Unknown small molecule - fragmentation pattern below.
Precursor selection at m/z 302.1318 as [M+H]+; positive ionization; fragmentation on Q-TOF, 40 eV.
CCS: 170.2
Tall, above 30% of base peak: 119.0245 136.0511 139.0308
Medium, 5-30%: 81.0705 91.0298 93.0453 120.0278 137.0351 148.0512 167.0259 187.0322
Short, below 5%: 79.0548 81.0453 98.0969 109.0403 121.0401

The [M+H]+ assignment implies a neutral mass of 302.1318 - 1.0073 = 301.1245 Da.
Entry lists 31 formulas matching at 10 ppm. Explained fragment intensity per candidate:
C14H21FNO3P +0.7 ppm, 98%
C13H17F2N3O3 +2.4 ppm, 98%
C16H16FN3O2 +6.2 ppm, 98%
C11H17ClFN7 +9.0 ppm, 98%
Candidates C13H17F2N3O3 and C16H16FN3O2 share identical fragment coverage; final call C13H17F2N3O3 (+2.4 ppm, RDBE 6).
Proposed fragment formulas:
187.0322 C7H5F2N2O2+, loss of C6H13NO
121.0401 C6H5N2O+, loss of C7H13F2NO2
119.0245 C6H3N2O+, loss of C7H15F2NO2
93.0453 C5H5N2+, loss of C8H13F2NO3
81.0705 C6H9+, loss of C7H9F2N3O3
Annotation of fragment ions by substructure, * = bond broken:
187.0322 *C(=O)Nc1ccc(OC(F)F)nc1
121.0401 *C(=O)Nc1ccc(*)nc1
119.0245 *C(=O)Nc1ccc(*)nc1
93.0453 *Nc1ccc(*)nc1
Result: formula C13H17F2N3O3, SMILES O=C(NCC1CCCC1O)Nc1ccc(OC(F)F)nc1
Isomeric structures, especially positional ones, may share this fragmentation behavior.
